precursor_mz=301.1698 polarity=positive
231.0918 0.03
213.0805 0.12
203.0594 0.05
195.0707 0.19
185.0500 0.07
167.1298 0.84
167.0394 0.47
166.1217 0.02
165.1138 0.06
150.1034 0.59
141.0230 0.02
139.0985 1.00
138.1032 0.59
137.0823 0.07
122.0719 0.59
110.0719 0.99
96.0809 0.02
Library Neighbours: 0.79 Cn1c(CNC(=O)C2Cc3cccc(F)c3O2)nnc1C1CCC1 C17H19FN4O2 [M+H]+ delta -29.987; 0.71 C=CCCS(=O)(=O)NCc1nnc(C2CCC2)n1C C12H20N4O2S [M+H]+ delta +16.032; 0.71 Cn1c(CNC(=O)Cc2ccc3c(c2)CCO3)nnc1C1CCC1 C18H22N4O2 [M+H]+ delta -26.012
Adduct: [M+H]+
Neutral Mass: 300.1620
Formula: C13H24N4O2S
Rdbe: 4
Groups: sulfonamide
Smiles: CCC(CC)S(=O)(=O)NCc1nnc(C2CCC2)n1C
Instrument: Bruker timsTOF Pro 2
Collision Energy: 40 eV
Ccs: 172.4
